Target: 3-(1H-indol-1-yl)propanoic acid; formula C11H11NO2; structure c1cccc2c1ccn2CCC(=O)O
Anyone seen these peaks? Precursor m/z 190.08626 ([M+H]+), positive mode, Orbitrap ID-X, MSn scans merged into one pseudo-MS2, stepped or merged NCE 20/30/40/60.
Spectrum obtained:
51.02297 | 7; 53.03863 | 2; 77.03861 | 31 "C6H5+"; 95.04921 | 24; 102.04647 | 3; 103.05421 | 27; 128.04946 | 3 "C9H6N+"; 130.06517 | 100 "C9H8N+"; 190.08638 | 12 "C11H12NO2+"
